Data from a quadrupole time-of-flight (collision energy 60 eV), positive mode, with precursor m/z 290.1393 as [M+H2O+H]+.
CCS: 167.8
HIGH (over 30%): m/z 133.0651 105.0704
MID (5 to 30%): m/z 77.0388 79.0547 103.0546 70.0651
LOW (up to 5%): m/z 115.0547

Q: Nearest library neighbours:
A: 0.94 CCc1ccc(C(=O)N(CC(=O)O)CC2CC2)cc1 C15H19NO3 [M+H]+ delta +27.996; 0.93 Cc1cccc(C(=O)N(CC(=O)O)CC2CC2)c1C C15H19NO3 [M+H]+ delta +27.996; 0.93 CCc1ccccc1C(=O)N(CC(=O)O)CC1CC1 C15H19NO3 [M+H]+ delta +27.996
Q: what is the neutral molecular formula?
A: C16H17NO3
Q: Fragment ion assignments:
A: 133.0651 C9H9O+, 105.0704 C8H9+, 77.0388 C6H5+
Q: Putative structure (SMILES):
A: O=C(O)c1ccc2c(c1)CCN2C(=O)C1CC=CCC1
Q: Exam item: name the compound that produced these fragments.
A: 1-(cyclohex-3-ene-1-carbonyl)-2,3-dihydro-1H-indole-5-carboxylic acid
